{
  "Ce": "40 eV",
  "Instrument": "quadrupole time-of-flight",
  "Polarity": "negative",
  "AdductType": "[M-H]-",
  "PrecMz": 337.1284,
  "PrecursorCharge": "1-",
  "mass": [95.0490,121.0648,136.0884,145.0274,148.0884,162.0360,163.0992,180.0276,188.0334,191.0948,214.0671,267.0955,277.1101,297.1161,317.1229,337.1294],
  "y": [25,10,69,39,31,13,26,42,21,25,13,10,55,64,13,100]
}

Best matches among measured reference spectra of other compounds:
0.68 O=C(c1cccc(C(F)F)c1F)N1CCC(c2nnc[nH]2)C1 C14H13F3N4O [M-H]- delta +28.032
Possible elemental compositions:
C16H17F3N4O (+0.7 ppm), C19H16F2N4 (+4.1 ppm), C15H19FN4O4 (-9.9 ppm); 60 CHNOPSFCl formulas within 10 ppm
Chemical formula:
C16H17F3N4O
Formula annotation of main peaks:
297.1161 C16H14FN4O-; 277.1101 C16H13N4O-; 180.0276 C9H4F2NO-; 145.0274 C7H4F3-; 136.0884 C7H10N3-
What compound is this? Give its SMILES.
Cc1nc(C2CCCN(C(=O)c3ccc(F)c(C(F)F)c3)C2)n[nH]1
